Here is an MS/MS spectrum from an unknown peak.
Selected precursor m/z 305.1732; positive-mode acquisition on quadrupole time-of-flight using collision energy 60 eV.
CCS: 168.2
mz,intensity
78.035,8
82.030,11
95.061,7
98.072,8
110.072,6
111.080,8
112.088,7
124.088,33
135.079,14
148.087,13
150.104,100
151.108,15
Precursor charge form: [M+H]+. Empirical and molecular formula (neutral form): C14H20N6O2. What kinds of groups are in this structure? amide; secondary amine. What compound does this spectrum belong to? 2-({2-ethyl-5H,6H,7H,8H-[1,2,4]triazolo[1,5-a]pyridin-6-yl}amino)-N-(3-methyl-1,2-oxazol-5-yl)acetamide. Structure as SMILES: CCc1nc2n(n1)CC(NCC(=O)Nc1cc(C)no1)CC2.
